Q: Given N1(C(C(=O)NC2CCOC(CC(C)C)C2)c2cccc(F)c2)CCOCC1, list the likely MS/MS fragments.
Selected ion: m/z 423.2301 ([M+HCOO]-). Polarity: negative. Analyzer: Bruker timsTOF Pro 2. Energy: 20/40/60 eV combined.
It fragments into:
134.0402 ; intensité 5 <C8H5FN->
136.0564 ; intensité 61 <C8H7FN->
194.0983 ; intensité 49 <C11H13FNO->
377.2237 ; intensité 100 <C21H30FN2O3->
